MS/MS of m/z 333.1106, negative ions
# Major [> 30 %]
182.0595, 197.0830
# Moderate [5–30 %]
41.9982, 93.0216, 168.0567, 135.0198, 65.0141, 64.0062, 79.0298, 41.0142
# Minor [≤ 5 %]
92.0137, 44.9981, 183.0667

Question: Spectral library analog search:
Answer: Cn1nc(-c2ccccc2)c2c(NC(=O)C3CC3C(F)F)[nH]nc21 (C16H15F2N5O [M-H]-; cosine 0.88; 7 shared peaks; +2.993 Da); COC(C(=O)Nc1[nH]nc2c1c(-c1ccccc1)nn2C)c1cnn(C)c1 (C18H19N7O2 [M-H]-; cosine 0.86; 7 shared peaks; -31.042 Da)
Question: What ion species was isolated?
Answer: [M-H]-
Question: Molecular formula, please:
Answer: C17H14N6O2
Question: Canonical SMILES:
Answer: Cn1nc(-c2ccccc2)c2c(NC(=O)c3cncc(O)c3)[nH]nc21
Question: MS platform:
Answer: Orbitrap ID-X
Question: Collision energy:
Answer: NCE 60
